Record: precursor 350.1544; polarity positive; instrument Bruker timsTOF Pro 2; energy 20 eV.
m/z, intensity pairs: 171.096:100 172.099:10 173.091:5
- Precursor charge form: [M+H]+
- Enter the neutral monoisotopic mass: 349.1460
- Candidate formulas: C17H23N3O3S (+3.2 ppm), C19H21F2NO3 (-5.2 ppm), C12H23F4N3O2S (+6.9 ppm); 58 CHNOPSFCl formulas within 10 ppm
- Which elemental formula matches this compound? C17H23N3O3S
- Which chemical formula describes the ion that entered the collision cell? C17H24N3O3S+
- Top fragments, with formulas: 171.096 C8H15N2S+
- Double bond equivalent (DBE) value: 8
- Write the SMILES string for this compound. CC(CC)c1csc(N(C)C(=O)c2[nH]c(C)c(C(=O)OC)c2C)n1
